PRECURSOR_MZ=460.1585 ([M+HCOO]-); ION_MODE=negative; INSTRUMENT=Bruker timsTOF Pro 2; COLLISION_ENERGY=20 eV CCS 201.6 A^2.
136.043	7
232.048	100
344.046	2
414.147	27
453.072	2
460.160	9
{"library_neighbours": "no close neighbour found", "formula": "C18H29N3O4S2", "precursor_ion": "C19H30N3O6S2-", "groups": "sulfonamide, urea, piperidine, thiophene", "smiles": "CCN(CC)S(=O)(=O)c1ccc(CCNC(=O)N2CCC3(CCO3)CC2)s1", "name": "N-{2-[5-(diethylsulfamoyl)thiophen-2-yl]ethyl}-1-oxa-7-azaspiro[3.5]nonane-7-carboxamide"}
